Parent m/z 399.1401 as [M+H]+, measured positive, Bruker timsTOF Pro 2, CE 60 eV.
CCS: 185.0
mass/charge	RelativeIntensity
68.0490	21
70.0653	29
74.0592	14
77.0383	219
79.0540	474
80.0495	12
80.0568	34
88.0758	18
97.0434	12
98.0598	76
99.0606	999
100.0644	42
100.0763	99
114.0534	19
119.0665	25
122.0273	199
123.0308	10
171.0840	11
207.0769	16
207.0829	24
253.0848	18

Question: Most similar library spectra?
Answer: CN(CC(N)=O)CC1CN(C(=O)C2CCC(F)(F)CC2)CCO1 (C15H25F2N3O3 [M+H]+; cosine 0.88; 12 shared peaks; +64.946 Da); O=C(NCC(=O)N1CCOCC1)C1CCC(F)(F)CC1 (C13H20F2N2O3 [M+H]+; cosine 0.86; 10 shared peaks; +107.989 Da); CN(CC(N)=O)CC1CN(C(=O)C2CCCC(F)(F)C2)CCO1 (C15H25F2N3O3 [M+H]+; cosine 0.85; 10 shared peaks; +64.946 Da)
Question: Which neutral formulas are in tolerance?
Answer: C15H24F2N2O6S (+1.3 ppm), C13H26F4N2O3S2 (+1.8 ppm), C16H25F3N2O2S2 (+4.7 ppm), C12H20F2N6O7 (-8.4 ppm); 159 CHNOPSFCl formulas within 10 ppm
Question: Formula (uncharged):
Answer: C15H24F2N2O6S
Question: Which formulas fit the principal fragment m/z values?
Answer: 122.0273 C3H8NO2S+; 100.0763 C5H10NO+; 99.0606 C6H8F+; 79.0540 C6H7+; 77.0383 C6H5+
Question: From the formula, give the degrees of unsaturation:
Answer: 4
Question: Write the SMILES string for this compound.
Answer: CS(=O)(=O)N(CC(=O)O)CC1CN(C(=O)C2CCC(F)(F)CC2)CCO1
